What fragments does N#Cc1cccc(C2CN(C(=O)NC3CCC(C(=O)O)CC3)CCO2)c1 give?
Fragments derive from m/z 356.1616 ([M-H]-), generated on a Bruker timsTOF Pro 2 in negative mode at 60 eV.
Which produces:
• 102.0351 — 100 "C7H4N-"
• 116.0506 — 12 "C8H6N-"
• 124.0764 — 18 "C7H10NO-"
• 141.0467 — 26 "C9H5N2-"
• 142.0876 — 13 "C7H12NO2-"
• 143.0610 — 7 "C9H7N2-"
• 144.0461 — 22 "C9H6NO-"
• 157.0767 — 16 "C10H9N2-"
CCS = 185.6
